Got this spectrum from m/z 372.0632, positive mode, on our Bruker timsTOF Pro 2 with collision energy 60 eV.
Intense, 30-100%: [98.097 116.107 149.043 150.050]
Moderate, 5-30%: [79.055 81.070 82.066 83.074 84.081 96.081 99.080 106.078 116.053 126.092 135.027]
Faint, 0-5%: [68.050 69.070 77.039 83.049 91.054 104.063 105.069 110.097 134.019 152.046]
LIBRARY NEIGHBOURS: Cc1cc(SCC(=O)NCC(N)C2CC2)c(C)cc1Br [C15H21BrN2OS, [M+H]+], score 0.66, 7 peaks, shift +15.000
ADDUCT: [M+H]+
FORMULA: C16H22BrNO2S
PRECURSOR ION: C16H23BrNO2S+
RDBE: 6
GROUPS: amide; alcohol; thioether; benzene ring; pyrrolidine; aryl bromide
SMILES: Cc1cc(SCC(=O)N2CCC(C)C2CO)c(C)cc1Br
